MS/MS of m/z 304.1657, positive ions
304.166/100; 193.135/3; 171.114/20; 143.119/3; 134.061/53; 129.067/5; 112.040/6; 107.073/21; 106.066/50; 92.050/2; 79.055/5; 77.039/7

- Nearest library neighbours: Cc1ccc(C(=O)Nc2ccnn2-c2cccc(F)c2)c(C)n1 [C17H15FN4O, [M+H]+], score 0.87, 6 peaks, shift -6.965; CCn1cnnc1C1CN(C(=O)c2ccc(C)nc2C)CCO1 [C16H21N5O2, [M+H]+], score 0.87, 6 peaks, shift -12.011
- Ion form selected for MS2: [M+H]+
- Which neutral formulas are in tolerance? C16H21N3O3 (+0.4 ppm), C11H21F4N3O2 (+4.7 ppm), C9H18FN9O2 (+5.5 ppm), C12H17N9O (+9.3 ppm); 21 CHNOPSFCl formulas within 10 ppm
- Anyone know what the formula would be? C16H21N3O3
- Ion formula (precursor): C16H22N3O3+
- Structure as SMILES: O=C1CC(N(CCC)C(=O)Cc2ccc(C)nc2)C(=O)N1C
- MS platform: Bruker timsTOF Pro 2
- Collision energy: 20/40/60 eV combined
- Collision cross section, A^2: 175.5
